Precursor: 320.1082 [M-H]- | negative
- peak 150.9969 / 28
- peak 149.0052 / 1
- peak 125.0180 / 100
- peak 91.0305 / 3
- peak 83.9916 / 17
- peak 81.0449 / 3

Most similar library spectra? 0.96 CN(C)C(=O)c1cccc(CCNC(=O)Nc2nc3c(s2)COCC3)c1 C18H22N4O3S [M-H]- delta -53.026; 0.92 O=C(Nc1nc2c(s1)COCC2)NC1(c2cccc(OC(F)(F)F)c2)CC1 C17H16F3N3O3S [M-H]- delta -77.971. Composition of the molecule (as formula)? C15H19N3O3S. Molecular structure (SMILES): O=C(NCC1CC2OC1C1CC21)Nc1nc2c(s1)COCC2. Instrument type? Bruker timsTOF Pro 2. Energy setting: 60 eV. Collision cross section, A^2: 184.3.
